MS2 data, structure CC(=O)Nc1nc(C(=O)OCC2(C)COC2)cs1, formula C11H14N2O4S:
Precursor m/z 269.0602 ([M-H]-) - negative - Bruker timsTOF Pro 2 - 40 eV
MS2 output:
(70.984,51)
(83.025,16)
(96.987,100)
(124.981,31)
(140.004,20)
(140.990,15)
(141.984,13)
(153.049,6)
(197.038,20)
(226.042,27)
(227.050,28)
(239.049,10)
